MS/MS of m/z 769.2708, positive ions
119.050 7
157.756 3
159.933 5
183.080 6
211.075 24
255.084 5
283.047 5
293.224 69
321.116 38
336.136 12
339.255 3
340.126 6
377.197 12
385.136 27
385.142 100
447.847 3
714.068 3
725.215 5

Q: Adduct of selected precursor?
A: [2M+H]+
Q: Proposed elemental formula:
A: C20H20N2O6
Q: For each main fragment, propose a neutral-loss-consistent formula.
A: 211.075 C14H11O2+, 183.080 C13H11O+, 119.050 C8H7O+
Q: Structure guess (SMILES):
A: c1cc(COc2ccccc2C(N)=O)cc(C(=O)N2CCOCC2C(=O)O)c1
Q: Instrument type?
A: Bruker timsTOF Pro 2
Q: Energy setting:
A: stepped 20/40/60 eV
Q: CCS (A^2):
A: 248.8
